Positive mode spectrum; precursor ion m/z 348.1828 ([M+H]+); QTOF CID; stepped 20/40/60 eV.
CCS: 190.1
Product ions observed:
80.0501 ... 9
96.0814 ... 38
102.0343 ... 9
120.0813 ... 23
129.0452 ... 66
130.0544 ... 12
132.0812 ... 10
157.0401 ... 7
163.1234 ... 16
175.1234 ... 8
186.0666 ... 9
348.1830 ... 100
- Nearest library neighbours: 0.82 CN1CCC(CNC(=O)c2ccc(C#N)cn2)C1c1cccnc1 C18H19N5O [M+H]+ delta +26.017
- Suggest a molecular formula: C20H21N5O
- Can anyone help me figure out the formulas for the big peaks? 186.0666 C10H8N3O+, 163.1234 C10H15N2+, 132.0812 C9H10N+, 130.0544 C8H6N2+, 129.0452 C8H5N2+, 120.0813 C8H10N+, 102.0343 C7H4N+, 96.0814 C6H10N+
- From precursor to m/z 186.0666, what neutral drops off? C10H14N2
- SMILES: c1cccc2nc(C(=O)NCC3CCN(C)C3c3cccnc3)cnc12
